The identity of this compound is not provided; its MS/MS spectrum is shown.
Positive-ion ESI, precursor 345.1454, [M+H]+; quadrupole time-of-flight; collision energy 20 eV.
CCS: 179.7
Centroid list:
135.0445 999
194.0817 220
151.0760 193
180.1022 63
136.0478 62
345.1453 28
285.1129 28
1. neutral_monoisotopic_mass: 344.1372
2. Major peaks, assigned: 194.0817 C10H12NO3+, 151.0760 C9H11O2+, 135.0445 C8H7O2+
3. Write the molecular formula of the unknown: C18H20N2O5
4. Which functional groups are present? methoxy, urea, benzene ring
5. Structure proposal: O1COc2cc(CNC(=O)NCc3cc(OC)cc(OC)c3)ccc21
